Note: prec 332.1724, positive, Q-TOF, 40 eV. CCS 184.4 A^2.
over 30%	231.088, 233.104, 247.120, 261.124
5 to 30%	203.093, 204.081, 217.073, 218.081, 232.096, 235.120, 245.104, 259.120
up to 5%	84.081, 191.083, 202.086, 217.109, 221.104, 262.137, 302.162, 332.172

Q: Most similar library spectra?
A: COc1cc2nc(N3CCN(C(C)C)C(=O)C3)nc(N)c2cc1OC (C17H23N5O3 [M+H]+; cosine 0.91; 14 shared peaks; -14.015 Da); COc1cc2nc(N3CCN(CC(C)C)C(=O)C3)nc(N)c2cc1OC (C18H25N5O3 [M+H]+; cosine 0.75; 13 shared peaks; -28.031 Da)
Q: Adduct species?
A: [M+H]+
Q: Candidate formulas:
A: C16H21N5O3 (+2.1 ppm), C12H26FNO8 (+2.7 ppm), C14H18FN9 (-5.4 ppm), C11H19F2N9O (-8.9 ppm); 35 CHNOPSFCl formulas within 10 ppm
Q: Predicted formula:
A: C16H21N5O3
Q: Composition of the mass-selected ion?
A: C16H22N5O3+
Q: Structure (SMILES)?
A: CCN1CCN(c2nc(N)c3cc(OC)c(OC)cc3n2)CC1=O
